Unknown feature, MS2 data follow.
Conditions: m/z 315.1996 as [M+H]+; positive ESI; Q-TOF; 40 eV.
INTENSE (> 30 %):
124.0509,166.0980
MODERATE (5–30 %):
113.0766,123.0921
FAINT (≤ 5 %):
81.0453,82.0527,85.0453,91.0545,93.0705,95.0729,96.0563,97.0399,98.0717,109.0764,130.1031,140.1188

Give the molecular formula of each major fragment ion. 166.0980 C8H12N3O+; 130.1031 C7H13FN+; 124.0509 C5H6N3O+; 123.0921 C7H11N2+; 113.0766 C7H10F+; 109.0764 C6H9N2+
Molecular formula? C15H24F2N4O
SMILES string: c1(NC(=O)NCCC2CCC(F)(F)C2)cn(C)nc1C(C)C
Compound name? 1-[2-(3,3-difluorocyclopentyl)ethyl]-3-[1-methyl-3-(propan-2-yl)-1H-pyrazol-4-yl]urea
